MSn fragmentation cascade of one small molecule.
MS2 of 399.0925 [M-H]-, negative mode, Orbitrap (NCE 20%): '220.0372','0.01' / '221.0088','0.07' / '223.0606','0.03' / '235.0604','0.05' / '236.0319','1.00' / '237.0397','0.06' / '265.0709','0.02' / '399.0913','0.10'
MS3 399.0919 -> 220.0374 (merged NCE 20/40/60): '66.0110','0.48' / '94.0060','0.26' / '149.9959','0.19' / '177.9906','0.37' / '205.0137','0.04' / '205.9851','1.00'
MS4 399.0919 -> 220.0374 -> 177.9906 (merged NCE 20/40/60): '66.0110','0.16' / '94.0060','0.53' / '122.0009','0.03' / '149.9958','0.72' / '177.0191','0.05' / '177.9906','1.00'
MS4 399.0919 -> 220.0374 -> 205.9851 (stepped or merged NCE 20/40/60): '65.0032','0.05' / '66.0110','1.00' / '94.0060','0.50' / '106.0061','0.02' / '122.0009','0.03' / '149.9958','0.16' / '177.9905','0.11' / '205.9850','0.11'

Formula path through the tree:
C17H19O11- -(C6H11O6)-> C11H8O5- -(C3H6)-> C8H2O5-
1. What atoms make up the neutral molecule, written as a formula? C17H20O11
2. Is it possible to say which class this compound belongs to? Coumarin glycosides
3. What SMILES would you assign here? COc1c(OC2OC(CO)C(O)C(O)C2O)c(OC)c2oc(=O)ccc2c1O
4. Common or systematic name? 5-Hydroxyisofraxidin 7-beta-D-Glucoside
